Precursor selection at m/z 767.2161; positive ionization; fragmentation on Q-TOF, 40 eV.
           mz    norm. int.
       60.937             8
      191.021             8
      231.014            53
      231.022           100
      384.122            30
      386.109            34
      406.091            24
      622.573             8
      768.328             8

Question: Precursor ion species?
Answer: [2M+H]+
Question: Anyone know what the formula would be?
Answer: C20H18ClN3O3
Question: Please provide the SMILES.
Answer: O=C(c1ccc(Oc2cccc(Cl)c2)cc1)N1CCCCC1c1ncon1
